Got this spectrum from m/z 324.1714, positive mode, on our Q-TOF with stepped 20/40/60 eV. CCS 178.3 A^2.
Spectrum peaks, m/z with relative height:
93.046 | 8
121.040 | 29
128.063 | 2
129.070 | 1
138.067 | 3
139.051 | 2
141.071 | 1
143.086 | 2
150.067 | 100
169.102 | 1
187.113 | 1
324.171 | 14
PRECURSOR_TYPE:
[M+H]+
Parent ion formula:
C19H22N3O2+
Which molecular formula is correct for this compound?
C19H21N3O2
In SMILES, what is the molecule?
Cc1ccc(C(=O)N2CC3(CCOCC3)C2c2ccccc2)nn1
